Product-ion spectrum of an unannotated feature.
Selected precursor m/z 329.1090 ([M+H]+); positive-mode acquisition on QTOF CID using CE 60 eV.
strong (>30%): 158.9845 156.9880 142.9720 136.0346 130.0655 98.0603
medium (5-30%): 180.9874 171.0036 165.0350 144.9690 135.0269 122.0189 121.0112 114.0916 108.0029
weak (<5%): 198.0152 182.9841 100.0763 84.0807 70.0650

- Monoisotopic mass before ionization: 328.1012
- Which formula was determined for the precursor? C15H22ClN2O2S+
- Which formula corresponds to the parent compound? C15H21ClN2O2S
- Unsaturation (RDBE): 6
- Detected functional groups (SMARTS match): amide; tertiary amine; thioether; benzene ring; morpholine; aryl chloride
- Structure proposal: O=C(CCSc1ccccc1Cl)NCCN1CCOCC1
